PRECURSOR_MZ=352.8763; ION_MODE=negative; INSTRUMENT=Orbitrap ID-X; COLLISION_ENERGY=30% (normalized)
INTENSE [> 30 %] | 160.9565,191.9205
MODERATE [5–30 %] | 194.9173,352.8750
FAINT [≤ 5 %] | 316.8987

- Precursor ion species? [M-H]-
- Candidate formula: C12H6Cl4O2S
- Losses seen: ClH (hydrogen chloride) to 316.8987
- Elucidated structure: Oc1c(Cl)cc(Cl)cc1Sc1cc(Cl)cc(Cl)c1O
- Assigned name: bithionol
